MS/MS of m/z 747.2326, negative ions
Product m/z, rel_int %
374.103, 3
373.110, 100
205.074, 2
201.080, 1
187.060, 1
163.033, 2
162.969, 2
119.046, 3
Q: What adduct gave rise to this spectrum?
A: [2M-H]-
Q: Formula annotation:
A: C18H16F2N4O3
Q: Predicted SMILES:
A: O=C(c1ccc2nc[nH]c2n1)N1CCOC(c2ccc(OC(F)F)cc2)C1
Q: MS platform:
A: Bruker timsTOF Pro 2
Q: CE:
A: stepped 20/40/60 eV
Q: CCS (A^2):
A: 246.1
